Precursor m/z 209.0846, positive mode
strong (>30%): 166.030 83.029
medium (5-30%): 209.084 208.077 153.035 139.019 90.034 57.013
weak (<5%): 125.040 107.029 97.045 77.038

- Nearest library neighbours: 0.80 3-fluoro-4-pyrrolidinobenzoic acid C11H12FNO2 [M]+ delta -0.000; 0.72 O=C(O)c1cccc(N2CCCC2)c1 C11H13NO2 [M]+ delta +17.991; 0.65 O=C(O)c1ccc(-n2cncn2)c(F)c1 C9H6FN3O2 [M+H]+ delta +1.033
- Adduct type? [M]+
- Which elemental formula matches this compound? C11H12FNO2
- Product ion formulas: 208.077 C11H11FNO2+; 166.030 C8H5FNO2+; 153.035 C8H6FO2+
- Substructure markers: 77.038 = phenyl
- Unsaturation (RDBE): 6
- Structure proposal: O=C(O)c1ccc(F)c(N2CCCC2)c1
- What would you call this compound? 4-fluoro-3-(pyrrolidin-1-yl)benzoic acid
- Instrument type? Orbitrap ID-X, MSn scans merged into one pseudo-MS2
- CE: NCE 20/40/60 merged
